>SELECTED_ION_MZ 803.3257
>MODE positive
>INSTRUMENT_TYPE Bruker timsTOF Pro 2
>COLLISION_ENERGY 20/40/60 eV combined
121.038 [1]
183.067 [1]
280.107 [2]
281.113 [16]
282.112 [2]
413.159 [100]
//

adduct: [2M+Na]+
neutral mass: 390.1692
formula: C22H22N4O3
rdbe: 14
name: 3-(3-{2-[(1,3-benzoxazol-2-yl)methyl]-3-oxopiperazin-1-yl}propoxy)benzonitrile
smiles: N#Cc1cccc(OCCCN2CCNC(=O)C2Cc2nc3ccccc3o2)c1
